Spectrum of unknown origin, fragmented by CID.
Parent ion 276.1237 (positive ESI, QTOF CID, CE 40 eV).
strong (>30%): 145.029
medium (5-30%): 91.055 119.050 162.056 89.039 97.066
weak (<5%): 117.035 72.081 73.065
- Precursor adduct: [M+H]+
- Provide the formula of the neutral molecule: C15H17NO4
- Deduced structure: c1oc2ccccc2c1C(=O)NC(C)(CC)CC(=O)O
